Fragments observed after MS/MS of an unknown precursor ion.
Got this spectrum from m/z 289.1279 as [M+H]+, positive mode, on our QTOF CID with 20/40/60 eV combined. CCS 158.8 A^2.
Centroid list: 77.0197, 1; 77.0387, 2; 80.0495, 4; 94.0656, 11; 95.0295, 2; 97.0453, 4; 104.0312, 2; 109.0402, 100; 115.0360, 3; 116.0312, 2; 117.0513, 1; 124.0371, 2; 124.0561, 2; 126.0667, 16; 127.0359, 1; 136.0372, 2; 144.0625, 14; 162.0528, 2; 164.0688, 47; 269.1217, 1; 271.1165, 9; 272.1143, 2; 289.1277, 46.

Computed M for [M+H]+: 289.1279 - 1.0073 = 288.1206
Note: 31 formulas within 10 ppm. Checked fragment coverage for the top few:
C8H17N8O2P -2.0 ppm, 92%
C12H15F3N4O +2.9 ppm, 99%
C10H12N10O +3.7 ppm, 93%
C9H16N6O5 +8.4 ppm, 86%
Result: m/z 124.0561 explained (C7H7FN+, C12H15F3N4O); not explained (C10H12N10O).
Fragment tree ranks C12H15F3N4O first (+2.9 ppm, RDBE 6).
MS2 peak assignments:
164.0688 C7H9F3N+, loss of C5H7N3O
144.0625 C7H8F2N+, loss of C5H8FN3O
126.0667 C5H8N3O+, loss of C7H8F3N
109.0402 C5H5N2O+, loss of C7H11F3N2
94.0656 C6H8N+, loss of C6H8F3N3O
Answer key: rac-1-methyl-N-{[(1R,5S)-5-(trifluoromethyl)-3-azabicyclo[3.1.0]hexan-1-yl]methyl}-1H-pyrazole-3-carboxamide (C12H15F3N4O); SMILES Cn1ccc(C(=O)NCC23CNCC2(C(F)(F)F)C3)n1
